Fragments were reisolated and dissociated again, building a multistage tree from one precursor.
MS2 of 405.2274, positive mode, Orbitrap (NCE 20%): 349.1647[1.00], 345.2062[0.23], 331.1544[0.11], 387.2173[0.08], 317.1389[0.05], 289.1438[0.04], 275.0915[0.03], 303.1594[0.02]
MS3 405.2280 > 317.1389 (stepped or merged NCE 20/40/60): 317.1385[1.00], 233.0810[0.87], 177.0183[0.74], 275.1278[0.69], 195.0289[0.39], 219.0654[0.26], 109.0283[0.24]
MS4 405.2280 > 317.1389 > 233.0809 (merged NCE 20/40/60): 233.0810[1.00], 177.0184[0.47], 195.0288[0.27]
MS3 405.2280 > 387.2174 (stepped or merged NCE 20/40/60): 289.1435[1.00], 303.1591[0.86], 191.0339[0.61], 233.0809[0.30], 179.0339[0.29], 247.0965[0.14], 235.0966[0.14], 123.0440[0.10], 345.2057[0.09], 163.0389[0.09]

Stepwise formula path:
C23H33O6+ -(C5H12O)-> C18H21O5+ -(C5H8O)-> C13H13O4+
C23H33O6+ -(H2O)-> C23H31O5+
{"adduct": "[M+H]+", "formula": "C23H32O6", "class": "Benzopyrans / 1-benzopyrans", "smiles": "CCCC(CC(=O)O)c1c(OC)c(CC=C(C)C)c(O)c2c1OC(C)C(C)C2=O"}
